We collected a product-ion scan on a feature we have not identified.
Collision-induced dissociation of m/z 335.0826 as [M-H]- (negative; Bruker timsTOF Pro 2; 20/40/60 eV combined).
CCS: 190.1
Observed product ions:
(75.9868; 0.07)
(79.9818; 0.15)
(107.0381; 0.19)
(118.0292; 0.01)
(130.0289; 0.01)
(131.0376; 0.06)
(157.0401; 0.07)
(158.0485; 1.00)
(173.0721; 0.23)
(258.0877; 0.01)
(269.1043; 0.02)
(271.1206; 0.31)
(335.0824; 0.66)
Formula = C14H16N4O4S
Groups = amide, methoxy, sulfonamide, benzene ring, pyrazole
Smiles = COc1ccc(-n2ccc(C(=O)N3CC(S(N)(=O)=O)C3)n2)cc1
